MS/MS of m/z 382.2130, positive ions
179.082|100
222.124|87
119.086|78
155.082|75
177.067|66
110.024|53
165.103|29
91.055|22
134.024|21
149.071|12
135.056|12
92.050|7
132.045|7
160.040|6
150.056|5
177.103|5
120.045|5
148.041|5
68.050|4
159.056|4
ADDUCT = [M+H]+
FORMULA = C22H27N3O3
SMILES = CN(C)C(=O)c1ncoc1C1C2CC1N(C(=O)CC(C)(C)c1ccccc1)C2
INSTRUMENT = Bruker timsTOF Pro 2
COLLISION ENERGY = 40 eV
CCS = 187.8
